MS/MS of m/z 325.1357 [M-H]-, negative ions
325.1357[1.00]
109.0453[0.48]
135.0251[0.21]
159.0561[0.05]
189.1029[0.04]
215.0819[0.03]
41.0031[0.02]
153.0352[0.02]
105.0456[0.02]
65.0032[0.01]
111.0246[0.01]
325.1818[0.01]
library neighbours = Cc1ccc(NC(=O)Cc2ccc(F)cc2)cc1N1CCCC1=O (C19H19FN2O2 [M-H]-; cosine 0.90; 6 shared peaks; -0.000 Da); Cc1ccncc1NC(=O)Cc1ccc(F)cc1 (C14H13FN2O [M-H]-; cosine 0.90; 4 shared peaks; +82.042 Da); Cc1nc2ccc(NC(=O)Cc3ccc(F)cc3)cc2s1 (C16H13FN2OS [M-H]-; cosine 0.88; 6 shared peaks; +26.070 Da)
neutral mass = 326.1431
formula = C19H19FN2O2
smiles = O=C(Cc1ccc(F)cc1)Nc1ccc(N2CCCCC2=O)cc1
instrument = Orbitrap ID-X, MSn scans merged into one pseudo-MS2
collision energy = stepped or merged NCE 20/30/40/60
